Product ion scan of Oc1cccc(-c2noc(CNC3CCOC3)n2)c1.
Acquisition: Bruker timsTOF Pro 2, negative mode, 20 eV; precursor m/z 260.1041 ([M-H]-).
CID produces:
strong (>30%): 190.063 [C9H8N3O2-] 230.094 [C12H12N3O2-] 260.104 [C13H14N3O3-]
medium (5-30%): 133.041 [C7H5N2O-] 168.078 [C7H10N3O2-] 242.094 [C13H12N3O2-]
weak (<5%): 187.088
Ion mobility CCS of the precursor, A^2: 164.2
